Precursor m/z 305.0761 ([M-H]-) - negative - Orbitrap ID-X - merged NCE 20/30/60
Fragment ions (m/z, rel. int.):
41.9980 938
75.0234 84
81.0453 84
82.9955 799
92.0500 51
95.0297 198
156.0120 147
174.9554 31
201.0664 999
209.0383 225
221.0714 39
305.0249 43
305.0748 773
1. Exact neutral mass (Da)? 306.0838
2. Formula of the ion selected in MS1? C15H14FN2O2S-
3. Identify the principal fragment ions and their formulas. 201.0664 C11H9N2O2-, 82.9955 C4H3S-, 41.9980 CNO-
4. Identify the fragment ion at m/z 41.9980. CNO-
5. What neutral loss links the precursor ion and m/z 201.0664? C4H5FS
6. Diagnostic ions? 41.9980 = cyanate
7. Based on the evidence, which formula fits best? C15H15FN2O2S
8. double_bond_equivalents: 9
9. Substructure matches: amide; benzene ring; thiophene; aryl fluoride
10. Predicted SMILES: O=C(NCCCNC(=O)c1ccccc1F)c1cccs1
